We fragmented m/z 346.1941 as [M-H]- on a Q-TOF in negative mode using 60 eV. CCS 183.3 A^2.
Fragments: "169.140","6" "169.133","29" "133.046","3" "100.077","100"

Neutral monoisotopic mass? 347.2009
Parent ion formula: C19H25FN3O2-
Major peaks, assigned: 169.133 C9H17N2O-; 100.077 C5H10NO-
Propose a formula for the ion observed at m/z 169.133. C9H17N2O-
The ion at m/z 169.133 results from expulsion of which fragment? C10H8FNO
Molecular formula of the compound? C19H26FN3O2
Q: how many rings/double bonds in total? 8
Functional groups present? amide, urea, benzene ring, piperidine, aryl fluoride
Suggested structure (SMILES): CCCNC(=O)C1CCCN(C(=O)NC2CCc3cc(F)ccc32)C1
